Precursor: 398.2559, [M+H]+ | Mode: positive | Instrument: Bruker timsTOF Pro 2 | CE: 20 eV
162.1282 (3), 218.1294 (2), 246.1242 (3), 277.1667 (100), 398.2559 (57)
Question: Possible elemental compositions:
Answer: C19H40FNO2S2 (+0.4 ppm), C22H31N5O2 (+2.1 ppm), C22H39NOS2 (+3.3 ppm), C19H32F5N3 (-7.6 ppm), C14H32FN7O5 (+9.4 ppm); 36 CHNOPSFCl formulas within 10 ppm
Question: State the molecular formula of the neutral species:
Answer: C22H31N5O2
Question: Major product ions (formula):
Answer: 277.1667 C14H21N4O2+
Question: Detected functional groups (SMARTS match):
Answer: amide, tertiary amine, benzene ring
Question: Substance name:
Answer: 2-(N-{2-[benzyl(methyl)amino]propyl}-1-(3,5,6-trimethylpyrazin-2-yl)formamido)-N-methylacetamide
Question: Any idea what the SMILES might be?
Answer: CNC(=O)CN(CC(C)N(C)Cc1ccccc1)C(=O)c1nc(C)c(C)nc1C
